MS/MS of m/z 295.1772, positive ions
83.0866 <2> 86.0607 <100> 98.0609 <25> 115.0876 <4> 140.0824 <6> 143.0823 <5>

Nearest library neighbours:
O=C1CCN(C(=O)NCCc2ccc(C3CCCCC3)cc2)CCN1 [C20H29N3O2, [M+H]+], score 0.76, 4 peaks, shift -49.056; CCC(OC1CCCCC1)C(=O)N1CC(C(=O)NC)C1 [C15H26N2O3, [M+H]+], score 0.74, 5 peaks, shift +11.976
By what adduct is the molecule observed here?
[M+H]+
Formula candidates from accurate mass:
C14H22N4O3 (+2.5 ppm), C12H27N2O4P (-3.1 ppm), C14H25ClF2N2 (+8.5 ppm); 14 CHNOPSFCl formulas within 10 ppm
Give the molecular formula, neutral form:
C14H22N4O3
Structure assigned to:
4-[(5-cyclohexyl-1,2,4-oxadiazol-3-yl)methyl]morpholine-3-carboxamide
Tentative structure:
NC(=O)C1COCCN1Cc1noc(C2CCCCC2)n1
Instrument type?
Bruker timsTOF Pro 2
Collision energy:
40 eV
CCS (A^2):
173.0
